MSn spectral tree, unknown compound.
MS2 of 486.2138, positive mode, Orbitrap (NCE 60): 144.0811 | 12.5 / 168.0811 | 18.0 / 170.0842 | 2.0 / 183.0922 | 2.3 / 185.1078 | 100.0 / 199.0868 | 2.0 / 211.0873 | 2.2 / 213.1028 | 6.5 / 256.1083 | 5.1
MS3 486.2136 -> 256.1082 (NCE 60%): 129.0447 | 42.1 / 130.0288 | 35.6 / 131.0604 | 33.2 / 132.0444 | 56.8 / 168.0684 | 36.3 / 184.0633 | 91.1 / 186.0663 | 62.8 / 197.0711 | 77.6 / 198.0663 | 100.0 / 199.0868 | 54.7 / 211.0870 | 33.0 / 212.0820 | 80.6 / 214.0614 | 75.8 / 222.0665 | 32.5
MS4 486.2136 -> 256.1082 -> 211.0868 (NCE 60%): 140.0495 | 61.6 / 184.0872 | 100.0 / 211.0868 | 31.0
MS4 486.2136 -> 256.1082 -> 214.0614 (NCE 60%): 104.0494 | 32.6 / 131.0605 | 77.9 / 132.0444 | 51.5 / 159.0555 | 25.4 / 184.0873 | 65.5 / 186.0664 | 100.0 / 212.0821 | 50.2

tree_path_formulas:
C27H28N5O4+ -(C13H14N2O2)-> C14H14N3O2+ -(CH3NO)-> C13H11N2O+
C27H28N5O4+ -(C13H14N2O2)-> C14H14N3O2+ -(C3H6)-> C11H8N3O2+
1. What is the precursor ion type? [M+H-H2O]+
2. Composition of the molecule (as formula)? C27H29N5O5
3. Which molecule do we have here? Scequinadoline I
4. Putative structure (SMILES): CC(C)C1(O)NC(=O)C(CC2(O)c3ccccc3N3C(=O)C(C)(C)NC32)n2c1nc1ccccc1c2=O
5. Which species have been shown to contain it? Pseudallescheria boydii
